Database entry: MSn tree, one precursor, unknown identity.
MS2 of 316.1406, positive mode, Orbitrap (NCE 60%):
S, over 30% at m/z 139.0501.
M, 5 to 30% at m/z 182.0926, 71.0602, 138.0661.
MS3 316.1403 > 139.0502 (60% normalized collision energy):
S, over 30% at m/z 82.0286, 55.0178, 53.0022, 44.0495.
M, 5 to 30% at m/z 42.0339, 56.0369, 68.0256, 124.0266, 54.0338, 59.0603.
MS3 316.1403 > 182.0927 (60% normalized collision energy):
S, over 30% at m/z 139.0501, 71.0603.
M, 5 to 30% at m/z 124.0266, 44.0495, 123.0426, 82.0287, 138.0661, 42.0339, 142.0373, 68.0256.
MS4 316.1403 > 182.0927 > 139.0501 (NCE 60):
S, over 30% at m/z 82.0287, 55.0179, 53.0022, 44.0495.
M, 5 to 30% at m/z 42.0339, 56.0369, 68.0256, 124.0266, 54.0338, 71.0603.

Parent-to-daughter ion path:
C15H18N5O3+ -(C9H11N3O)-> C6H7N2O2+
C15H18N5O3+ -(C7H6N2O)-> C8H12N3O2+ -(C2H5N)-> C6H7N2O2+
1. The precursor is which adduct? [M+H]+
2. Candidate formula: C15H17N5O3
3. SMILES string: COc1nn(C)cc1C(=O)NCCn1cc(-c2ccco2)cn1
